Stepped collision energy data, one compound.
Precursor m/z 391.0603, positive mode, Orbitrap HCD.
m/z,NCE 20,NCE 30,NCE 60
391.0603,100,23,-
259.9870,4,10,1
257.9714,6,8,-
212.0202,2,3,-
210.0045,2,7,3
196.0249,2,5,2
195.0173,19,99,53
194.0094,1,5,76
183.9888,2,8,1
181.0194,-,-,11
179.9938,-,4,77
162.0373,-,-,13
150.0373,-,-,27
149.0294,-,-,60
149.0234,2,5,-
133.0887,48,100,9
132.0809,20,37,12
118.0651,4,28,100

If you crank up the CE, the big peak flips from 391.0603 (C18H19N2O2S3+) to 118.0651 (C8H8N+).
Q: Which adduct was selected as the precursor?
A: [M+H]+
Q: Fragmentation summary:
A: 259.9870 C9H10NO2S3+; 195.0173 C9H9NS2+; 194.0094 C9H8NS2+; 181.0194 C8H7NO2S+; 179.9938 C8H6NS2+; 150.0373 C8H8NS+; 149.0294 C8H7NS+; 133.0887 C9H11N+
Q: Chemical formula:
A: C18H18N2O2S3
Q: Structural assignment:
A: S(=O)(=O)(c1cc(-c2nc(C)cs2)sc1C)N1c2ccccc2CC1C
